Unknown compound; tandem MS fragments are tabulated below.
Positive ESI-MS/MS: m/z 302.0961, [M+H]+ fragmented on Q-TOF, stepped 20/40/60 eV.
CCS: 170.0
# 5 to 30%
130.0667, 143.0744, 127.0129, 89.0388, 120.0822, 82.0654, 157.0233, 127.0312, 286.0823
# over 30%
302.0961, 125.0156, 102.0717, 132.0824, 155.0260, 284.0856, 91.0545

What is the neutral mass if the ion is [M+H]+? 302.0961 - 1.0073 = 301.0888 Da.
Candidate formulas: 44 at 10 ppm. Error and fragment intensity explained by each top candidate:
C14H17ClFNO3 +2.4 ppm, 89%
C13H17FNO4P +3.0 ppm, 89%
C12H13F2N3O4 +4.7 ppm, 87%
Spectrum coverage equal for C14H17ClFNO3 and C13H17FNO4P. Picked C14H17ClFNO3, +2.4 ppm, RDBE 6.
Peak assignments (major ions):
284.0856 C14H16ClFNO2+, loss of water (H2O)
155.0260 C8H8ClO+, loss of C6H10FNO2
132.0824 C6H11FNO+, loss of C8H7ClO2
125.0156 C7H6Cl+, loss of C7H12FNO3; chlorobenzyl
102.0717 C5H9FN+, loss of C9H9ClO3
Cleavage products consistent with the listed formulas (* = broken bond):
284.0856 *CC1CC(F)CN1C(=O)COc1ccc(Cl)c(C)c1
155.0260 *COc1ccc(Cl)c(C)c1
125.0156 *c1ccc(Cl)c(C)c1
102.0717 *CC1CC(F)CN1*
The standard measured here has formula C14H17ClFNO3 and structure Cc1cc(OCC(=O)N2CC(F)CC2CO)ccc1Cl.
